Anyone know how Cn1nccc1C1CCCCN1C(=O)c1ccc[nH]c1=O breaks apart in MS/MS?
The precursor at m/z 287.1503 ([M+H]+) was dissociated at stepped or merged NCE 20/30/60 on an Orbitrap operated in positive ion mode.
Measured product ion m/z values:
67.054:5 70.065:2 83.060:4 84.081:3 93.057:2 94.065:3 95.060:17 108.080:2 112.039:17 121.076:4 122.023:7 140.034:43 149.107:100 166.134:17 269.140:4 287.150:20
